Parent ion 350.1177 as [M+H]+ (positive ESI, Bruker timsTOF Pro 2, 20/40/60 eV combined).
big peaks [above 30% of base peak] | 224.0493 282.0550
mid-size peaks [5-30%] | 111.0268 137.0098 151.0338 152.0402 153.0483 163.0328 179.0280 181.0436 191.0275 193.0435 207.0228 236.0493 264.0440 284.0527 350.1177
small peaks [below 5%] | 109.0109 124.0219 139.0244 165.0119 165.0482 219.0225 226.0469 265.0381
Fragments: 282.0550 C11H12N3O4S+, 264.0440 C11H10N3O3S+, 236.0493 C10H10N3O2S+, 224.0493 C9H10N3O2S+, 193.0435 C9H9N2OS+, 181.0436 C8H9N2OS+, 179.0280 C8H7N2OS+, 151.0338 C7H7N2S+
Formula: C16H19N3O4S
Rdbe: 9
Smiles: Cc1oc(C(N)=O)cc1-c1csc(NC(=O)COC2CCCC2)n1
